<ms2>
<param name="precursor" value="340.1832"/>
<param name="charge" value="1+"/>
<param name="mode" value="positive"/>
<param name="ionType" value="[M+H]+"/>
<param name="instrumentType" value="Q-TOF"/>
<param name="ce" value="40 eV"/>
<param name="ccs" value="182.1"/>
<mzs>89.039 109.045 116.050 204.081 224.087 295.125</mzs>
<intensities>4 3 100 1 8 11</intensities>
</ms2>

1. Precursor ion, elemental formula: C20H23FN3O+
2. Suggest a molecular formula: C20H22FN3O
3. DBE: 11
4. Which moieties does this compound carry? amide; tertiary amine; nitrile; benzene ring; aryl fluoride
5. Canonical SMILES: c1(CN(CCN(C)C)C(=O)Cc2ccc(F)cc2)cccc(C#N)c1
